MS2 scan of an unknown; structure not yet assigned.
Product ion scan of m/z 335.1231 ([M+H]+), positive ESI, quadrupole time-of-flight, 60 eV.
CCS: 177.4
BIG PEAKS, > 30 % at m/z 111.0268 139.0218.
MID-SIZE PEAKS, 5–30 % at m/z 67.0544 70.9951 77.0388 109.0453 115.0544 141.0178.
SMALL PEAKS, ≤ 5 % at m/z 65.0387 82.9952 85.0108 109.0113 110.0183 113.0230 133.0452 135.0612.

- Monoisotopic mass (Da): 334.1151
- Which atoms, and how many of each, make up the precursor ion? C17H20FN2O2S+
- Loss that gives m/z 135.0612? C8H12N2O2S
- Which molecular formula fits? C17H19FN2O2S
- Index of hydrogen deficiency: 9
- 2D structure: Cc1cc(C(=O)NCC(Cc2ccc(F)cc2)C(N)=O)c(C)s1
